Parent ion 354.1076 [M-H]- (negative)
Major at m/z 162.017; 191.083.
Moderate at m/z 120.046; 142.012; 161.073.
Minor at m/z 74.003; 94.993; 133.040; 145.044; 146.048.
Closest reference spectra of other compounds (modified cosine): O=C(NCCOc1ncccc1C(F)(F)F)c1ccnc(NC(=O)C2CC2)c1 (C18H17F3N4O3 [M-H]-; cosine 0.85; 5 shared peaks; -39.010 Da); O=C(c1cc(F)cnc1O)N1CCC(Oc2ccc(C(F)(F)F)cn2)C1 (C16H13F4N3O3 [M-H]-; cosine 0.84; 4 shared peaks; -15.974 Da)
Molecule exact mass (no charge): 355.1144
Candidate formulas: C16H16F3N3O3 (+1.4 ppm), C15H27Cl2NO2S (+2.6 ppm), C13H20ClF6NO (+3.1 ppm), C13H23ClFN3O3S (+4.5 ppm), C14H24ClFNO4P (+9.4 ppm); 87 CHNOPSFCl formulas within 10 ppm
Which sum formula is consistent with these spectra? C16H16F3N3O3
Functional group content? amide, pyridine, trifluoromethyl
Structure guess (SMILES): n1cc(C(F)(F)F)ccc1OCC(C)(C)NC(=O)c1ccc(O)nc1
Which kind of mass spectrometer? Bruker timsTOF Pro 2
Energy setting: 40 eV
CCS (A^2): 199.6
